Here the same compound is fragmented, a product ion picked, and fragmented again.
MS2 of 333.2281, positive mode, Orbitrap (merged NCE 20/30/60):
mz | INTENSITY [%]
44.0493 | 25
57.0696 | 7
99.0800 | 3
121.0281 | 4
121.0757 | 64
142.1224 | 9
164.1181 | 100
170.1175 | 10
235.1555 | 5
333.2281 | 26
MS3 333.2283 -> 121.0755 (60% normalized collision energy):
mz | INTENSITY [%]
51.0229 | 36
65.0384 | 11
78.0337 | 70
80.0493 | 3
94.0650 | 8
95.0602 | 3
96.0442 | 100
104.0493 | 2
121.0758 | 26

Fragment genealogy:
C18H29N4O2+ -(C11H20N2O2)-> C7H9N2+
adduct	[M+H]+
formula	C18H28N4O2
smiles	CC(NC(=O)CC(C)(C)C)C(=O)N1CCN(c2ccccn2)CC1
name	3,3-DIMETHYL-N-{1-OXO-1-[4-(PYRIDIN-2-YL)PIPERAZIN-1-YL]PROPAN-2-YL}BUTANAMIDE
